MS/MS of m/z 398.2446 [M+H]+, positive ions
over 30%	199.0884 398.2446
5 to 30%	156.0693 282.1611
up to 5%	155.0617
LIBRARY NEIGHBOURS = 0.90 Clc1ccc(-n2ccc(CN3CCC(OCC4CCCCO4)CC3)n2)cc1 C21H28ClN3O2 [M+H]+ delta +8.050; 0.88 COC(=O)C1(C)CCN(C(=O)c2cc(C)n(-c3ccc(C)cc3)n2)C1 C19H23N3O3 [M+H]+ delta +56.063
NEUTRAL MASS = 397.2365
CANDIDATE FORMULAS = C23H31N3O3 (+2.0 ppm), C20H38ClF2NS (-2.1 ppm), C18H29F2N7O (-7.2 ppm), C20H32F5NO (-7.8 ppm); 49 CHNOPSFCl formulas within 10 ppm
FORMULA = C23H31N3O3
SMILES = Cc1ccc(-n2nc(C(=O)N3CCC(OCC4CCCCO4)CC3)cc2C)cc1
INSTRUMENT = Bruker timsTOF Pro 2
COLLISION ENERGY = 20/40/60 eV combined
CCS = 201.1
